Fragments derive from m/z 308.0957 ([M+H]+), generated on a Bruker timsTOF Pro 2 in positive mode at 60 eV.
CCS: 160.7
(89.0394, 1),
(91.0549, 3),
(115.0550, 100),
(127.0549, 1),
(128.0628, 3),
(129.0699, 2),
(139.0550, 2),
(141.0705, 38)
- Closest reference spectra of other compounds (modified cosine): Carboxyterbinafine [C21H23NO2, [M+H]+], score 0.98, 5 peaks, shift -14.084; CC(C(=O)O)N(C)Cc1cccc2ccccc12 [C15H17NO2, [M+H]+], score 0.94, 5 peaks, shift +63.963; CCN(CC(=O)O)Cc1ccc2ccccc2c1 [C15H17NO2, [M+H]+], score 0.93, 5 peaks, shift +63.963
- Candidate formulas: C15H17NO4S (+1.9 ppm), C8H17F3N3O4P (-8.0 ppm), C11H10F5N5 (+9.1 ppm), C8H18FNO10 (-9.9 ppm); 48 CHNOPSFCl formulas within 10 ppm
- Elemental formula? C15H17NO4S
- Which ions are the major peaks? 141.0705 C11H9+
- Substructures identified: carboxylic acid, sulfonamide, benzene ring
- Inferred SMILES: C(=O)(O)C(C)N(C)S(=O)(=O)c1c(C)ccc2ccccc12
